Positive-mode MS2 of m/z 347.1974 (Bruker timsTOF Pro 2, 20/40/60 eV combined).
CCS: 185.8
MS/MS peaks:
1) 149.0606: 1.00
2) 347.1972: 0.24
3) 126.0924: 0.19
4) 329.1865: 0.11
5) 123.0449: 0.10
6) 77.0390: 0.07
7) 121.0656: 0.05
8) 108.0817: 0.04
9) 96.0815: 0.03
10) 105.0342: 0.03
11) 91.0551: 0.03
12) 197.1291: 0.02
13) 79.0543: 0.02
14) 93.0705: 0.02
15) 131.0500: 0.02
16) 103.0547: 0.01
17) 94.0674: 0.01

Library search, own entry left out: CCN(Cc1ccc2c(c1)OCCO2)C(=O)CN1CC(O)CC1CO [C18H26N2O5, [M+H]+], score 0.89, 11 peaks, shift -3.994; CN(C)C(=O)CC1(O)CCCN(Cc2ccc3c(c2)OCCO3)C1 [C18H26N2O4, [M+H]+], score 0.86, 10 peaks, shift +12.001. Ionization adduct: [M+H]+. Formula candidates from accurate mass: C19H26N2O4 (+2.5 ppm), C20H27FN2S (+6.4 ppm), C24H26O2 (-9.1 ppm); 39 CHNOPSFCl formulas within 10 ppm. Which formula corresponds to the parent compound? C19H26N2O4. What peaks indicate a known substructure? 91.0551 = benzyl/tropylium, 77.0390 = phenyl. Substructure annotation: amide; alcohol; tertiary amine; benzene ring; pyrrolidine. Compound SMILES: CCN(Cc1ccc2c(c1)OCCO2)C(=O)CN1CC(O)C2(CC2)C1. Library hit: N-[(2,3-dihydro-1,4-benzodioxin-6-yl)methyl]-N-ethyl-2-{7-hydroxy-5-azaspiro[2.4]heptan-5-yl}acetamide.
